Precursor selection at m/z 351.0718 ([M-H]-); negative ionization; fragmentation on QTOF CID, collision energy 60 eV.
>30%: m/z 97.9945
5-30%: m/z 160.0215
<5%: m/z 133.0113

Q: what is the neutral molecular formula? C18H13FN4OS
IHD? 14
2D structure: O=C(N=c1sccn1Cc1ccccc1F)c1c[nH]c2ncccc12
